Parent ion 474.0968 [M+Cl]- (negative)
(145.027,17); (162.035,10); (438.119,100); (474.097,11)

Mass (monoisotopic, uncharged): 439.1274. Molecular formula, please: C21H21ClF3N3O2. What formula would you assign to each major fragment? 438.119 C21H20ClF3N3O2-, 145.027 C7H4F3-. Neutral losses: ClH (hydrogen chloride) to 438.119. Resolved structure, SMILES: O=C(CNC(=O)c1cccc(C(F)(F)F)c1)NC1CCN(Cc2ccc(Cl)cc2)C1. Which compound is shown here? CCR2 antagonist 4. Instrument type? Orbitrap ID-X. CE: merged NCE 20/30/60.
